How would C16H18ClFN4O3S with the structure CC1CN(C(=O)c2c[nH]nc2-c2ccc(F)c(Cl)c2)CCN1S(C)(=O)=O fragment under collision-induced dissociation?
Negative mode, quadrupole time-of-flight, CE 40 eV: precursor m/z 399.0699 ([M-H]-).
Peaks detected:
399.0709:999 319.0777:588 177.0704:495 221.9998:344 305.0620:309 194.0045:253 278.0495:246 250.0195:226 195.0123:210 321.0934:154 93.9969:143 208.0219:127
Ion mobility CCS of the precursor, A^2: 186.7
